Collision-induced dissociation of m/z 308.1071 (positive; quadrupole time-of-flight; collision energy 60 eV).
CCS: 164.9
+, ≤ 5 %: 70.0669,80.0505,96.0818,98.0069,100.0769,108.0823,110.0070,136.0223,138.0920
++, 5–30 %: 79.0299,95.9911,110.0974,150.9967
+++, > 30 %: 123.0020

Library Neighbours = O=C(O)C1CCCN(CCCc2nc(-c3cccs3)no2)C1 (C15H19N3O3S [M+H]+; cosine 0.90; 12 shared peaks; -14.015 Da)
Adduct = [M+H]+
Formula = C14H17N3O3S
Fragments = 150.9967 C6H3N2OS+; 123.0020 C5H3N2S+; 110.0974 C7H12N+; 79.0299 C4H3N2+; 70.0669 C4H8N+
Smiles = o1nc(-c2cccs2)nc1CCCN1CCCC1C(=O)O
